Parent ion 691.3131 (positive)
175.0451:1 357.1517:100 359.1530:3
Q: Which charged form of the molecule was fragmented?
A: [2M+Na]+
Q: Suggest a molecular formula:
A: C14H21F3N4O2
Q: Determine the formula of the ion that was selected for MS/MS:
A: C28H42F6N8NaO4+
Q: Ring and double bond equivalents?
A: 5
Q: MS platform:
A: Bruker timsTOF Pro 2
Q: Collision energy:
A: 20/40/60 eV combined
Q: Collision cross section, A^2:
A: 254.6
